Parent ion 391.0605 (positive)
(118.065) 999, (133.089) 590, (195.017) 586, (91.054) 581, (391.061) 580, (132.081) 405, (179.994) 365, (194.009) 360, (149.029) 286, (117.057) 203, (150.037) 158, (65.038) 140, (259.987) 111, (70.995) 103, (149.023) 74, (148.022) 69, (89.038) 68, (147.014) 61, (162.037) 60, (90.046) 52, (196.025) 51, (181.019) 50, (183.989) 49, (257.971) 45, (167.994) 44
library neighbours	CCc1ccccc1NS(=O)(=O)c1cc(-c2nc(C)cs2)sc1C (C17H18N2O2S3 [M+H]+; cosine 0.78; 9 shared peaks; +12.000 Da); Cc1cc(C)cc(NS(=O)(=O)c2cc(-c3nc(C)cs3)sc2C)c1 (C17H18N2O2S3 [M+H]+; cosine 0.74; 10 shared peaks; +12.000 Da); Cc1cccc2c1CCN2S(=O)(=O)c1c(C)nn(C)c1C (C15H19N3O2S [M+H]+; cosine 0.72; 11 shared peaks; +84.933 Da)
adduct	[M+H]+
neutral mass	390.0530
formula	C18H18N2O2S3
diagnostic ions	91.054 = benzyl/tropylium
smiles	Cc1csc(-c2cc(S(=O)(=O)N3c4ccccc4CC3C)c(C)s2)n1
instrument	Orbitrap ID-X, MSn scans merged into one pseudo-MS2
collision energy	merged NCE 20/30/40/60
